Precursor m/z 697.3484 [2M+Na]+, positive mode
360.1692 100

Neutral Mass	337.1790
Formula	C20H23N3O2
Fragments	360.1692 C20H23N3NaO2+
Instrument	Bruker timsTOF Pro 2
Collision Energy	40 eV
Ccs	258.3
